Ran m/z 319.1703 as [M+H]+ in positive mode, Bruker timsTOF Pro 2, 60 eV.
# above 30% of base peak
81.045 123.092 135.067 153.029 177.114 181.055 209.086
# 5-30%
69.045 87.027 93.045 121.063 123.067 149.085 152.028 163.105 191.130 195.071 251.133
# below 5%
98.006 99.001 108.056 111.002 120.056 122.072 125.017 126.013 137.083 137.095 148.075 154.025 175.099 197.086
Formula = C15H22N6S
Smiles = n1cccn1CC(C)CNc1cc(N2CCSCC2)ncn1
